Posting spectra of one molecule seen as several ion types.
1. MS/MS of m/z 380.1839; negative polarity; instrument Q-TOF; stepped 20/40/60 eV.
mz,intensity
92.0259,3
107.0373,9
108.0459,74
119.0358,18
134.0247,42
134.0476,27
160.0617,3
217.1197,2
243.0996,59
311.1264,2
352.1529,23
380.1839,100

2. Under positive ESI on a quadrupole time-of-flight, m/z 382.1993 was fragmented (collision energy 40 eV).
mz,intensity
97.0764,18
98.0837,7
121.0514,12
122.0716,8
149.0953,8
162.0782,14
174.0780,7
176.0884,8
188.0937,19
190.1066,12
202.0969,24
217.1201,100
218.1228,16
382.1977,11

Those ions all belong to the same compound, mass 381.1912 from 380.1839 as [M-H]-; 381.1920 from 382.1993 as [M+H]+.
{"formula": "C19H23N7O2", "fragments": "from the [M+H]+ precursor, 217.1201 C10H13N6+, 202.0969 C11H12N3O+, 188.0937 C9H10N5+, 162.0782 C7H8N5+, 97.0764 C5H9N2+", "smiles": "CCOc1ccccc1NC(=O)CN1CCN(c2ccc3nncn3n2)CC1"}
